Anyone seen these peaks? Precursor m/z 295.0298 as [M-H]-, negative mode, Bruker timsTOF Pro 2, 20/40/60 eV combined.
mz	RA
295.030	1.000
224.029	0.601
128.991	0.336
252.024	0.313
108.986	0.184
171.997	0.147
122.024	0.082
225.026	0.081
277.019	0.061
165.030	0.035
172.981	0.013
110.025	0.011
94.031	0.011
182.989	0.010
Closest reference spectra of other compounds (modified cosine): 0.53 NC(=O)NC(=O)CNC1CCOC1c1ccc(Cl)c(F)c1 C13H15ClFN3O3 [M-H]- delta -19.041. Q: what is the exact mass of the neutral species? 296.0364. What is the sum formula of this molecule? C13H10ClFN2O3. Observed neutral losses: H2O (water) to 277.019; CHNO (isocyanic acid) to 252.024. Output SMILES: NC(=O)c1ccc(CNC(=O)c2ccc(Cl)c(F)c2)o1.
